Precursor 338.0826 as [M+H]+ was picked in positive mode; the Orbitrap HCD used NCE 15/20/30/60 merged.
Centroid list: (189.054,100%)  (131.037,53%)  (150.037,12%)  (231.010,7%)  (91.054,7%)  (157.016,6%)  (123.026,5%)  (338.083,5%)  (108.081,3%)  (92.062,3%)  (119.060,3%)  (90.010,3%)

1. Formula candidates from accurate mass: C13H18Cl2FN3O2 (-2.0 ppm), C10H21ClFNO6S (-2.6 ppm), C14H16ClN5OS (-3.2 ppm); 45 CHNOPSFCl formulas within 5 ppm
2. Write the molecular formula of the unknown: C14H16ClN5OS
3. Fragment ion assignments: 231.010 C7H8ClN4OS+, 189.054 C6H10ClN4O+, 157.016 C6H6ClN2O+, 150.037 C8H8NS+, 131.037 C5H8ClN2+, 108.081 C7H10N+, 92.062 C7H8+, 91.054 C7H7+
4. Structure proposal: Clc1c(C)nn(C)c1C(=O)NNC(=S)Nc1ccc(C)cc1
